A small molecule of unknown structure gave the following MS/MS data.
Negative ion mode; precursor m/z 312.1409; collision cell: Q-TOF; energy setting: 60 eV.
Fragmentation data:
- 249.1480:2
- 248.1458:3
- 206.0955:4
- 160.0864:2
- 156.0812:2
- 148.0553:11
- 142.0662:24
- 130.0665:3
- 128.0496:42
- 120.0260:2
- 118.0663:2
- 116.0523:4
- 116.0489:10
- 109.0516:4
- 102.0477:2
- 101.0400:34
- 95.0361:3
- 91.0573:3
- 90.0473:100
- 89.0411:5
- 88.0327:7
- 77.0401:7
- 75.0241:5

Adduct [M-H]- -> M = 312.1409 + 1.0073 = 313.1482 Da
formula_candidates=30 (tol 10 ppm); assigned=C19H20FNO2; error=+1.2 ppm; rdbe=10
Proposed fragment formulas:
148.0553 C9H7FN-, loss of C10H12O2
142.0662 C10H8N-, loss of C9H11FO2
128.0496 C9H6N-, loss of C10H13FO2
101.0400 C8H5-, loss of C11H14FNO2
90.0473 C7H6-, loss of C12H13FNO2
Pretty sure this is c1cc(F)ccc1CCN(Cc1ccc(C(=O)O)cc1)C1CC1 - formula checks out as C19H20FNO2.
